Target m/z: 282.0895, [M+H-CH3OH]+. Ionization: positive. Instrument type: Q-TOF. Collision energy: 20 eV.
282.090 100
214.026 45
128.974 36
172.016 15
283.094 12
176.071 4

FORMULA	C15H20ClNO4
FRAGMENTS	214.026 C9H9ClNO3+; 176.071 C10H10NO2+; 172.016 C7H7ClNO2+; 128.974 C5H2ClO2+
GROUPS	amide; methoxy; morpholine; furan; aryl chloride
SMILES	COC1CCCC1C1COCCN1C(=O)c1ccoc1Cl
